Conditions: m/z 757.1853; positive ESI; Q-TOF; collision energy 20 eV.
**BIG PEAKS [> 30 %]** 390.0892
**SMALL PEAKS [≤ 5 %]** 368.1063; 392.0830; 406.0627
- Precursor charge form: [2M+Na]+
- Suggest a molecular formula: C19H17N3O3S
